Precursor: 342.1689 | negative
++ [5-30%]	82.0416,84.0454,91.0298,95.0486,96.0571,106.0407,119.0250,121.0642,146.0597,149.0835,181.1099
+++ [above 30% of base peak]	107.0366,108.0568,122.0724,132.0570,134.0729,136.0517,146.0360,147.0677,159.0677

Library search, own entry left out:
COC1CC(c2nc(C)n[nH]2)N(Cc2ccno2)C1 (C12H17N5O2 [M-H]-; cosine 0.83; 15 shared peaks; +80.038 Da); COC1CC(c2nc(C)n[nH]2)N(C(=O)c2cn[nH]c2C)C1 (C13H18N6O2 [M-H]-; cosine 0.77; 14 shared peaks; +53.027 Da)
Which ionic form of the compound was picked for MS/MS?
[M-H]-
Assigned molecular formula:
C16H21N7O2
PRECURSOR_FORMULA:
C16H20N7O2-
Assigned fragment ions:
159.0677 C8H7N4-; 147.0677 C7H7N4-; 122.0724 C6H8N3-; 108.0568 C5H6N3-; 107.0366 C4H3N4-
Assigned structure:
c1c(-c2cnn(C)c2)noc1CN1CC(OC)CC1c1nc(C)n[nH]1
Instrument:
Bruker timsTOF Pro 2
Energy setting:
60 eV
CCS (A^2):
184.1
